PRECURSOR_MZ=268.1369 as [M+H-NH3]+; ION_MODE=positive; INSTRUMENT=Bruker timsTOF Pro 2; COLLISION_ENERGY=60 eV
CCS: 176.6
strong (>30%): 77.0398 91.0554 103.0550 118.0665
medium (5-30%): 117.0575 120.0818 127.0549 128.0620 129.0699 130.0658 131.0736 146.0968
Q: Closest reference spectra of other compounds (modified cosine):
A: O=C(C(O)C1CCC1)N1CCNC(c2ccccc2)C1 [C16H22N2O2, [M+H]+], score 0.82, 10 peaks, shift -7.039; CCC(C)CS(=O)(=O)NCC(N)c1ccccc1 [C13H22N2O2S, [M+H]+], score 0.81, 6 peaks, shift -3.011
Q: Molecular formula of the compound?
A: C14H24N2O2S
Q: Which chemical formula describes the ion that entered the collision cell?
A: C14H22NO2S+
Q: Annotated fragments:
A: 129.0699 C10H9+; 128.0620 C10H8+; 120.0818 C8H10N+; 118.0665 C8H8N+; 117.0575 C8H7N+; 103.0550 C8H7+; 91.0554 C7H7+; 77.0398 C6H5+
Q: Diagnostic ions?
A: 91.0554 = benzyl/tropylium; 77.0398 = phenyl
Q: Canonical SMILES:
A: CCCS(=O)(=O)NCC(N)c1ccc(C(C)C)cc1
